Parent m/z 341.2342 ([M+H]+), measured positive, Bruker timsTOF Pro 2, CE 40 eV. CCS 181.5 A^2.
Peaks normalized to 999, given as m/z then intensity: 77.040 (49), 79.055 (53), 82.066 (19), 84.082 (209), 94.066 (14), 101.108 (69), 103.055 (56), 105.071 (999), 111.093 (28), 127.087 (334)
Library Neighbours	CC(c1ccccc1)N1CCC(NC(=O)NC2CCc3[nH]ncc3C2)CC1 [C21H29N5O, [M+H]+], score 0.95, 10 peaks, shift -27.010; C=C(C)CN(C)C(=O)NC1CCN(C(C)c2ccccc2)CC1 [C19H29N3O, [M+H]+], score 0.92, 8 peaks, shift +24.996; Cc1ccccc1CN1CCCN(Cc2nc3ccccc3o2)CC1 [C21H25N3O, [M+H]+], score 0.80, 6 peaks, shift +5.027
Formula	C20H28N4O
Diagnostic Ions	84.082 = tetrahydropyridinium (piperidine type), 77.040 = phenyl
Smiles	CC(c1ccccc1)N1CCC(NC(=O)NCCn2cccc2)CC1
